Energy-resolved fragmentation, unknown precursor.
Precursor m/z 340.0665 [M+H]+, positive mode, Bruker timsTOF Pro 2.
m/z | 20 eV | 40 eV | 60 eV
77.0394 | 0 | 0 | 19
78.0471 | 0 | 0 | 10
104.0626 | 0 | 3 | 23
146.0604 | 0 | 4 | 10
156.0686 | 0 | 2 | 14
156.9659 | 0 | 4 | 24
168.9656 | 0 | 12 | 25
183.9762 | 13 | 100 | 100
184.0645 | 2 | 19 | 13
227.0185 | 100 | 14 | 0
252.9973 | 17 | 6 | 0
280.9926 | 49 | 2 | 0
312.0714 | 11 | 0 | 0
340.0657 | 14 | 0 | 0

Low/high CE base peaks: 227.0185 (C9H12BrN2+) / 183.9762 (C7H7BrN+).
- Determine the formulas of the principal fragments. 312.0714 C13H19BrN3O+; 280.9926 C11H10BrN2O2+; 252.9973 C10H10BrN2O+; 227.0185 C9H12BrN2+; 184.0645 C11H8N2O+; 183.9762 C7H7BrN+; 168.9656 C7H6Br+; 156.9659 C6H6Br+
- What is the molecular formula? C14H18BrN3O2
- Elucidated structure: CC(C)NC(=O)N1CCNC(=O)C1c1ccccc1Br
